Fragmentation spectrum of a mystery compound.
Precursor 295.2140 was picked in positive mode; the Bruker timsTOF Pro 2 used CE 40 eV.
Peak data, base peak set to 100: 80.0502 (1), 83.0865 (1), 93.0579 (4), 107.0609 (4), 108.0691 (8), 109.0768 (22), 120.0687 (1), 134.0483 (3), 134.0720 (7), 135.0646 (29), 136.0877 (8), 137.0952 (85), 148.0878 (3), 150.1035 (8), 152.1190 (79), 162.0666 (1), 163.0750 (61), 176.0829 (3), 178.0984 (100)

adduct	[M+H]+
precursor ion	C15H27N4O2+
formula	C15H26N4O2
groups	alcohol, aniline nitrogen, urea, pyridine
smiles	Cc1ccc(NC(=O)NC(CO)C(C)(C)C)c(N(C)C)n1
